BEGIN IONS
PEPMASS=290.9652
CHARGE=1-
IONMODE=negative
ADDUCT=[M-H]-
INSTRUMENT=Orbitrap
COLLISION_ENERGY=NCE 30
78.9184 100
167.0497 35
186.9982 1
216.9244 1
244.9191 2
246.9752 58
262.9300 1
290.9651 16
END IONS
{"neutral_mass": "291.9735", "formula": "C13H9BrO3", "fragments": "246.9752 C12H8BrO-; 167.0497 C12H7O-; 78.9184 Br-", "diagnostic_ions": "78.9184 = bromide", "smiles": "O=C(O)c1cc(-c2ccccc2)cc(Br)c1O", "name": "3-Bromo-5-phenylsalicylic acid"}
